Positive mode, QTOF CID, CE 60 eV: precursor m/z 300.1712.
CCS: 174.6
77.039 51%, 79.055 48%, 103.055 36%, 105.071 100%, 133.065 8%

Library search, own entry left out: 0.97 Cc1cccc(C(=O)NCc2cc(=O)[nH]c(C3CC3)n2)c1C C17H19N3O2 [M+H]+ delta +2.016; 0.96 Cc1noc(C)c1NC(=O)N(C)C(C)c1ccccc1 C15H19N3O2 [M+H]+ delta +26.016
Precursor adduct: [M+H]+
Empirical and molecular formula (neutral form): C17H21N3O2
Give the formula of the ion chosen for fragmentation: C17H22N3O2+
Q: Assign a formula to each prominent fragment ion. 133.065 C9H9O+; 105.071 C8H9+; 103.055 C8H7+; 77.039 C6H5+
Marker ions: 77.039 = phenyl
What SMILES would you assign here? Cc1ccc(C)c(C(=O)N2CCC(c3nc(C)no3)CC2)c1
